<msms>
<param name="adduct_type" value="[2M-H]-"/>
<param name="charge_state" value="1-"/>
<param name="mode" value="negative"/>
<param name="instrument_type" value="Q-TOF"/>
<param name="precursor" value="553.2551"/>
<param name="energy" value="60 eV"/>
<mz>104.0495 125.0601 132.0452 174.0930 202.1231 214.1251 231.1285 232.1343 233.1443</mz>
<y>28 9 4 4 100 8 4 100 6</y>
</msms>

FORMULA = C15H19NO4
GROUPS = carboxylic acid; amide; benzene ring
NAME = 2-[2-(oxan-4-yl)acetamido]-2-phenylacetic acid
SMILES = O=C(CC1CCOCC1)NC(C(=O)O)c1ccccc1
